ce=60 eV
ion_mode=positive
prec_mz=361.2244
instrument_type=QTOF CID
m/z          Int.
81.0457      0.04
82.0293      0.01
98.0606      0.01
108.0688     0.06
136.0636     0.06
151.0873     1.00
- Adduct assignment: [M+H]+
- Which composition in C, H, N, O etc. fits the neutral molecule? C19H28N4O3
- What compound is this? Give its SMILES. C1CCCN1C(=O)C1CC2OCCC2N1C(=O)c1cc(C(C)C)nn1C
